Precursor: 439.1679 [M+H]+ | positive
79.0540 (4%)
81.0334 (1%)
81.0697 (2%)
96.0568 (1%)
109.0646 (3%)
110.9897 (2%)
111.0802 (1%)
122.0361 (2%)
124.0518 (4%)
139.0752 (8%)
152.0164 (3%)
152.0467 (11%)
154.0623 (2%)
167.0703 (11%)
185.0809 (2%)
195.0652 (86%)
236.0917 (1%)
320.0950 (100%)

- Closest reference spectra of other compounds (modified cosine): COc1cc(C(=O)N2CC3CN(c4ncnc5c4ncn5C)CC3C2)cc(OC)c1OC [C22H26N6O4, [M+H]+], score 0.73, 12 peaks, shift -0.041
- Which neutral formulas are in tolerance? C21H24F2N2O6 (+0.9 ppm), C24H26N2O4S (-1.6 ppm), C30H21F3 (+2.5 ppm), C24H32ClFS2 (-2.7 ppm), C22H25F3N2O2S (+4.0 ppm); 115 CHNOPSFCl formulas within 5 ppm
- Formula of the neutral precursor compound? C24H26N2O4S
- Please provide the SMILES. c1cccc2c1CCN2C(CNC(=O)c1cc(OC)c(OC)c(OC)c1)c1cccs1
- Instrument: Orbitrap ID-X
- CE: stepped or merged NCE 15/20/60
